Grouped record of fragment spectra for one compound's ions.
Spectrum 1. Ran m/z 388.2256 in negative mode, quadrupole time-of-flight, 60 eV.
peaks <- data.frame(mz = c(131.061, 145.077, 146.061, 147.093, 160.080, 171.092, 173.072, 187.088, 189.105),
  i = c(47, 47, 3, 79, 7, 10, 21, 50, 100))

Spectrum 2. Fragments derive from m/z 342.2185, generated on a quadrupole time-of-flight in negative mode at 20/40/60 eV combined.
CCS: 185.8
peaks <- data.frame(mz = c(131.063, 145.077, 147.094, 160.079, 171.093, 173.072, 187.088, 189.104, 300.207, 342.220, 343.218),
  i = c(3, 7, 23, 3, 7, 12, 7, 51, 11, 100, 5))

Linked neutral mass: 343.2274 from 388.2256 as [M+HCOO]-; 343.2258 from 342.2185 as [M-H]-
FORMULA: C20H29N3O2
FRAGMENTS: from the [M+HCOO]- precursor, 189.105 C11H13N2O-; 187.088 C11H11N2O-; 147.093 C9H11N2-; 145.077 C9H9N2-; 131.061 C8H7N2-
SMILES: CC(=O)Nc1cccc2c1CCN(C(=O)NC1CCCCCCC1)C2
